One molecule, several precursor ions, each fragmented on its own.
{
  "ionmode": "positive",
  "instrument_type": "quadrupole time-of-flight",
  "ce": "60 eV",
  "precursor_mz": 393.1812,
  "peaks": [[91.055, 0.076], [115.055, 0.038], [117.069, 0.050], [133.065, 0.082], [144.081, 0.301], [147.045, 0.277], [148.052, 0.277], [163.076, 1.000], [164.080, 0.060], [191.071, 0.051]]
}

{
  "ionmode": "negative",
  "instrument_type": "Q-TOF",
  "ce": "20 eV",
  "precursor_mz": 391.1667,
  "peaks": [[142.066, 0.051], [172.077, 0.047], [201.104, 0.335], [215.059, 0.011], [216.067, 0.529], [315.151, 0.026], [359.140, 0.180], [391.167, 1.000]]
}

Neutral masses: 392.1739 from 393.1812 as [M+H]+; 392.1740 from 391.1667 as [M-H]-.
FORMULA: C23H24N2O4
FRAGMENTS: from the [M+H]+ precursor, 163.076 C10H11O2+; 148.052 C9H8O2+; 147.045 C9H7O2+; 144.081 C10H10N+; 133.065 C9H9O+
SMILES: COC(=O)C(NC(=O)CC(C)c1c[nH]c2ccccc12)c1ccc2c(c1)CCO2
